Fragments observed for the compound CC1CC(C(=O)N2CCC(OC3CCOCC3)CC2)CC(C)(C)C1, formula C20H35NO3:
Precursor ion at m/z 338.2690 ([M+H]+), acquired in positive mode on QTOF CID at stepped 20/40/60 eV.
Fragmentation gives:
Intense (>30%) | 338.2698 [C20H36NO3+], 84.0809 [C5H10N+]
Moderate (5-30%) | 125.1331 [C9H17+], 69.0701 [C5H9+], 186.1494 [C10H20NO2+], 83.0858 [C6H11+], 236.2017 [C15H26NO+], 254.2116 [C15H28NO2+]
CCS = 192.9
